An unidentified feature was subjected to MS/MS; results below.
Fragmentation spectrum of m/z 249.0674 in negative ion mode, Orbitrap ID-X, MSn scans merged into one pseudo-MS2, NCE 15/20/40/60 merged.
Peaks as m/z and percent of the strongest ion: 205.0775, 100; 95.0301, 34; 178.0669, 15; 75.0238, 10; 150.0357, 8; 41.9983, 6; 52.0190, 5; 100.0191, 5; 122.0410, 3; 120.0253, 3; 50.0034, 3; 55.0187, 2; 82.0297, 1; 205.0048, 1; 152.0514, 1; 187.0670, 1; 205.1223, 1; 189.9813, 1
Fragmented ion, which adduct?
[M-H]-
Monoisotopic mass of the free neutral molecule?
250.0754
Any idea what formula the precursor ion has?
C12H10FN2O3-
Label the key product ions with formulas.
205.0775 C11H10FN2O-, 178.0669 C10H9FNO-, 95.0301 C6H4F-
Formula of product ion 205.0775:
C11H10FN2O-
Neutral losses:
CO2 (carbon dioxide) to 205.0775
Any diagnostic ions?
41.9983 = cyanate
Composition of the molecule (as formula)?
C12H11FN2O3
RDBE:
8
Structural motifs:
carboxylic acid, lactam, benzene ring, aryl fluoride
2D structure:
c1(F)ccc(CN2N=C(C(=O)O)CCC2=O)cc1
